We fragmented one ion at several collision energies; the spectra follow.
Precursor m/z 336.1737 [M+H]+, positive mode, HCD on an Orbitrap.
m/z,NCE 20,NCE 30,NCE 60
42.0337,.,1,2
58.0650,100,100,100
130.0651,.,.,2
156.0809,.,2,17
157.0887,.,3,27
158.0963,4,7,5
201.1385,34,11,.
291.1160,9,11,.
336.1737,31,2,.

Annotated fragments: 291.1160 C15H19N2O2S+; 201.1385 C13H17N2+; 157.0887 C11H11N+; 156.0809 C11H10N+; 58.0650 C3H8N+
Suggest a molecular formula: C17H25N3O2S
Which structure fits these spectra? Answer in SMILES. N1(S(=O)(=O)Cc2ccc3[nH]cc(CCN(C)C)c3c2)CCCC1
What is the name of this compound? Almotriptan
